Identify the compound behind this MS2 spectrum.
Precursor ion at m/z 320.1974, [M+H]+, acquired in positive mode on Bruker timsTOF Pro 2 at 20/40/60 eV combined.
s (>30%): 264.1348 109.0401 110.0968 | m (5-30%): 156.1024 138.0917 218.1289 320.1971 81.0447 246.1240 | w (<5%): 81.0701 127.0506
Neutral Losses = C4H8 (butene) to 264.1348
Formula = C17H25N3O3
Smiles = Cc1nc(C(=O)N2CC3CCCC3(C(=O)OC(C)(C)C)C2)c[nH]1
